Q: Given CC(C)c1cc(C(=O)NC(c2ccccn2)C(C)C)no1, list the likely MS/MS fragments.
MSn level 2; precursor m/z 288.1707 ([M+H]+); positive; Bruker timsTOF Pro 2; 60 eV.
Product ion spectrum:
65.0393 2
78.0344 8 C5H4N+
79.0418 3 C5H5N+
91.0547 4
92.0500 21 C6H6N+
93.0578 47 C6H7N+
106.0656 11
117.0577 7 C8H7N+
118.0656 100 C8H8N+
134.0968 11 C9H12N+
